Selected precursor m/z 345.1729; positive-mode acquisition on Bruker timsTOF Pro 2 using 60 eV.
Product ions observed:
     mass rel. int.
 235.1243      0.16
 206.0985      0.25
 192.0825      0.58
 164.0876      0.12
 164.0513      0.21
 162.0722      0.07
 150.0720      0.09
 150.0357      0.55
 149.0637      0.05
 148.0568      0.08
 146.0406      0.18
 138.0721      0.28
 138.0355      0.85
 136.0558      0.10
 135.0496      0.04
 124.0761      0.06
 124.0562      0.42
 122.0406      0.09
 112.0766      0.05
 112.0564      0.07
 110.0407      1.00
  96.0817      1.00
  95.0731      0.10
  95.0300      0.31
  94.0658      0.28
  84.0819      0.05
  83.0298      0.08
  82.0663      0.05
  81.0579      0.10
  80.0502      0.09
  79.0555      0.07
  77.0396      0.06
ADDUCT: [M+H]+
FORMULA: C18H21FN4O2
SMILES: O=C(Nc1cccc(F)c1)C1CCN(Cc2noc(C3CC3)n2)CC1
